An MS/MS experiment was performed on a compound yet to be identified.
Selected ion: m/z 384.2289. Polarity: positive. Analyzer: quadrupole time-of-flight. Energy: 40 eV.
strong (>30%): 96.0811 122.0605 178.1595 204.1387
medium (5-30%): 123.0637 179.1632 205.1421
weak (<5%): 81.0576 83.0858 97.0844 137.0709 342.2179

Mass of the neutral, [M+H]+ basis: 384.2289 - 1.0073 = 383.2216 Da
The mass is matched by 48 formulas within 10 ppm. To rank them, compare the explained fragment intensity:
C22H29N3O3 +1.9 ppm, 95%
C16H30N7O2P +4.6 ppm, 95%
C15H26FN9O2 +5.9 ppm, 95%
Parsimony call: C22H29N3O3 (+1.9 ppm, RDBE 10) beats C16H30N7O2P, which covers the fragments equally but needs more heteroatom kinds.
Reading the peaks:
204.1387 C13H18NO+, loss of C9H12N2O2
178.1595 C12H20N+, loss of C10H10N2O3
122.0605 C7H8NO+, loss of C15H22N2O2
96.0811 C6H10N+, loss of C16H20N2O3
83.0858 C6H11+, loss of C16H19N3O3
So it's COc1cc(NC(=O)c2cc(C)n(C3CCCCC3)c2C)ccc1NC(C)=O, which fits C22H29N3O3.
